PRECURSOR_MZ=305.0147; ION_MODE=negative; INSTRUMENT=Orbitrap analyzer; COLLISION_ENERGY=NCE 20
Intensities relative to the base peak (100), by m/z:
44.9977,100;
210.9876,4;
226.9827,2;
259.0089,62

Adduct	[M+HCOO]-
Formula	C9H13BrN2O2
Fragments	259.0089 C9H12BrN2O2-; 210.9876 C8H8BrN2-
Smiles	Cc1nc(NC(CO)CO)ccc1Br
